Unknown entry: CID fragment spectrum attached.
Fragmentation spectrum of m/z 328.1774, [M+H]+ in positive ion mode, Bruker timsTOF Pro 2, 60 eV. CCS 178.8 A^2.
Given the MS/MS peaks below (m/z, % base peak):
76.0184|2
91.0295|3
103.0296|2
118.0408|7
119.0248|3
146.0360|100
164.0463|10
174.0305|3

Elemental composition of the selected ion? C17H22N5O2+. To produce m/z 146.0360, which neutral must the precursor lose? C10H18N2O. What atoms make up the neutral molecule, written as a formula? C17H21N5O2. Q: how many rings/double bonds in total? 10. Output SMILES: O=C(c1cc2c(=O)[nH]cnc2cn1)N1CCCC(N2CCCC2)C1.
